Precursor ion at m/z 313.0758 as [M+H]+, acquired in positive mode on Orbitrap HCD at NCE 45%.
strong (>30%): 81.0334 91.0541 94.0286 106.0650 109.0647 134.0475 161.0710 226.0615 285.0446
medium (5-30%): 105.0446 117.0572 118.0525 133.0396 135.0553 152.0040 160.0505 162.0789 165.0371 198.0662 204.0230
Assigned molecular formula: C15H12N4O2S
Substructure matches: benzene ring, furan
Which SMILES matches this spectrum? CCOc1cccc(-c2nn3c(-c4ccco4)nnc3s2)c1
